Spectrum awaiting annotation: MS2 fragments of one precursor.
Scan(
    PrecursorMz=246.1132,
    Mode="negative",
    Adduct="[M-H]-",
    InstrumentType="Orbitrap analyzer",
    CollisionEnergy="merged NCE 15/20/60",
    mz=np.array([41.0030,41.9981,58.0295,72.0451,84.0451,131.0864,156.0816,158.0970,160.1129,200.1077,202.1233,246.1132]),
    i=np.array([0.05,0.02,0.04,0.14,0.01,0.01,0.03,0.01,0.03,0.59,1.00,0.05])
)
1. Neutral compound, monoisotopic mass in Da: 247.1208
2. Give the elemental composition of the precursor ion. C14H16NO3-
3. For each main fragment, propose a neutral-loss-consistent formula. 202.1233 C13H16NO-, 200.1077 C13H14NO-, 72.0451 C3H6NO-, 58.0295 C2H4NO-, 41.0030 C2HO-
4. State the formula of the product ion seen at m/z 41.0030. C2HO-
5. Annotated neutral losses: CO2 (carbon dioxide) to 202.1233; CH2O2 (formic acid (or H2O + CO)) to 200.1077
6. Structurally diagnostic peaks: 41.9981 = cyanate
7. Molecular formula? C14H17NO3
8. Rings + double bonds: 7
9. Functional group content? carboxylic acid; amide; benzene ring; piperidine
10. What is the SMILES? CC(=O)N1CCC(C(=O)O)(c2ccccc2)CC1
